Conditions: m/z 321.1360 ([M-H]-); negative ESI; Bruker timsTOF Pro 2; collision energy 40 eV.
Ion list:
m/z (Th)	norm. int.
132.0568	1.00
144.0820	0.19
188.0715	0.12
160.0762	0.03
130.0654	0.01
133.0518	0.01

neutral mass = 322.1430
formula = C18H18N4O2
fragments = 188.0715 C11H10NO2-; 144.0820 C10H10N-; 132.0568 C7H6N3-
groups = amide; benzene ring; imidazole
smiles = Cc1ccc(C(=O)NCC(=O)Nc2nc3ccccc3[nH]2)cc1C
